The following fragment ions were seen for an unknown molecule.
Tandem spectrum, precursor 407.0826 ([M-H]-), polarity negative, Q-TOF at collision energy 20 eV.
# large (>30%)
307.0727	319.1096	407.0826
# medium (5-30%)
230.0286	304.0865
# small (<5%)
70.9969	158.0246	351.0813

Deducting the [M-H]- adduct from the precursor gives 407.0826 + 1.0073 = 408.0899 Da.
225 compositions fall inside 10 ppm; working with C20H16N4O4S (+1.6 ppm; RDBE 15).
Given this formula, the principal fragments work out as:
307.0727 C17H11N2O4-, loss of C3H4N2S
158.0246 C9H4NO2-, loss of C11H11N3O2S
Bond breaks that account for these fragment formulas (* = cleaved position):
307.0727 *C(=O)Nc1c(C(=O)Nc2ccc(OC)cc2)oc2ccccc12
The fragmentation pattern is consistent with COc1ccc(NC(=O)c2oc3ccccc3c2NC(=O)c2snnc2C)cc1, formula C20H16N4O4S.
